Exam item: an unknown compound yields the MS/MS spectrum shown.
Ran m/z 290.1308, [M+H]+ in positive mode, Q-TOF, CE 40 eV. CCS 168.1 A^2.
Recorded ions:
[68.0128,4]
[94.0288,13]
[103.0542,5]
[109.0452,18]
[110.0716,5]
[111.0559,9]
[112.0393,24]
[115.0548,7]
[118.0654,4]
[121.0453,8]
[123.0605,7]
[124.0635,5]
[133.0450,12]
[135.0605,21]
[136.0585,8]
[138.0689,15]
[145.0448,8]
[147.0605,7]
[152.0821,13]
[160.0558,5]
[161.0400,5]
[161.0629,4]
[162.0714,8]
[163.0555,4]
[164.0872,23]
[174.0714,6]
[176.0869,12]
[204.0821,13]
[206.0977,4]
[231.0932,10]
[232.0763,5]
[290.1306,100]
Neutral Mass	289.1227
Diagnostic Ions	109.0452 = fluorobenzyl
Formula	C15H16FN3O2
Groups	phenol, aniline nitrogen, benzene ring, morpholine, pyrimidine, aryl fluoride
Smiles	Cc1nc(O)cc(N2CCOC(c3ccccc3F)C2)n1
